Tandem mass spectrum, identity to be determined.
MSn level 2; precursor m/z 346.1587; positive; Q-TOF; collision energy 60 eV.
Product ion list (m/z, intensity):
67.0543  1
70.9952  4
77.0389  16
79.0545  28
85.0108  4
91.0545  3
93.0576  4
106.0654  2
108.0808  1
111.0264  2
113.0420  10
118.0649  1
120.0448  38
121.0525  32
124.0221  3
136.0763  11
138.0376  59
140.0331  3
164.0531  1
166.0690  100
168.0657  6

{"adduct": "[M+H]+", "neutral_mass": "345.1511", "precursor_ion": "C18H24N3O2S+", "formula": "C18H23N3O2S", "groups": "amide, methoxy, aniline nitrogen, benzene ring, thiazole", "smiles": "COc1ccccc1NCC(=O)NC(C)c1nc2c(s1)CCCC2"}
